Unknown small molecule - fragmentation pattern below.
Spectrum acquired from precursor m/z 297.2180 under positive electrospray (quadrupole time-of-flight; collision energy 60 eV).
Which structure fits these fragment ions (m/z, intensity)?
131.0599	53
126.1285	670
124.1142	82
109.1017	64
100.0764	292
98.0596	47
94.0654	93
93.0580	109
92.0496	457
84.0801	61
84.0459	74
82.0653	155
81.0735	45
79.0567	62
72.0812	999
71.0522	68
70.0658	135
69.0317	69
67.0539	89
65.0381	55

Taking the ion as [M+H]+, the neutral mass is 297.2180 - 1.0073 = 296.2107 Da.
11 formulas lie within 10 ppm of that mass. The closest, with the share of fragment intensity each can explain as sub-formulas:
C16H28N2O3 +2.5 ppm, 92%
C14H25FN6 -5.9 ppm, 92%
C9H25FN8O2 +7.7 ppm, 63%
C11H26F2N6O -9.8 ppm, 63%
In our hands C16H28N2O3 and C14H25FN6 covered the product ions equally; we went with C16H28N2O3 (+2.5 ppm, RDBE 4).
Interpreting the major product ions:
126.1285 C8H16N+, loss of C8H13NO3
100.0764 C5H10NO+, loss of C11H19NO2
93.0580 C6H7N+, loss of C10H22NO3
92.0496 C6H6N+, loss of C10H23NO3
82.0653 C5H8N+, loss of C11H21NO3
72.0812 C4H10N+, loss of C12H19NO3
70.0658 C4H8N+, loss of C12H21NO3
Substructure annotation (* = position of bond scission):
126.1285 *C1CCN(*)CC(C)(C)C1
Conclusion: 6,6-dimethyl-1-[1-(oxolan-3-yl)azetidine-3-carbonyl]azepan-4-ol, C16H28N2O3, CC1(C)CC(O)CCN(C(=O)C2CN(C3CCOC3)C2)C1.
